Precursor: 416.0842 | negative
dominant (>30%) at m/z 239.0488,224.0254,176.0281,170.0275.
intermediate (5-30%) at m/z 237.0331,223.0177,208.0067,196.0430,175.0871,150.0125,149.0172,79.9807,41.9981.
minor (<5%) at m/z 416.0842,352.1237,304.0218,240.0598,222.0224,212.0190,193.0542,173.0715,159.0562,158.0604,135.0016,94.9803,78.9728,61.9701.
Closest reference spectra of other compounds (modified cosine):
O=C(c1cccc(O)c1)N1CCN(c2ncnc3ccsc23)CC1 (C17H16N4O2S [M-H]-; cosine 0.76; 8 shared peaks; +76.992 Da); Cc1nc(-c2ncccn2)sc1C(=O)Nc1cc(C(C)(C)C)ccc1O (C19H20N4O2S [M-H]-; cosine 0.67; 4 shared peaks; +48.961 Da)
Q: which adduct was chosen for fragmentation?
[M-H]-
Formulas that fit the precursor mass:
C15H23ClF3N3OS2 (-2.0 ppm), C18H19N5O3S2 (-3.5 ppm), C13H17ClFN9O2S (+3.9 ppm); 116 CHNOPSFCl formulas within 5 ppm
Neutral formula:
C18H19N5O3S2
Major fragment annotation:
239.0488 C10H11N2O3S-, 223.0177 C9H7N2O3S-, 208.0067 C9H6NO3S-, 196.0430 C9H10NO2S-, 170.0275 C7H8NO2S-, 150.0125 C6H4N3S-, 149.0172 C7H5N2S-, 79.9807 H2NO2S-
Which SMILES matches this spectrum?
Cc1ccc(S(N)(=O)=O)cc1C(=O)N1CCN(c2ncnc3sccc23)CC1
Instrument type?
Orbitrap ID-X
Energy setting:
45% (normalized)
